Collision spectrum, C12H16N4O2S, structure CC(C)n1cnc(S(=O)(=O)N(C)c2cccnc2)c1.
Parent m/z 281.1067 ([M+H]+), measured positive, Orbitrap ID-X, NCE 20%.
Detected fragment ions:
above 30% of base peak | 281.1067 [C12H17N4O2S+]
5-30% | 108.0681 [C6H8N2+] 111.0916 [C6H11N2+] 191.0485
below 5% | 107.0604 [C6H7N2+] 125.0709 175.0980 239.0598 [C9H11N4O2S+]
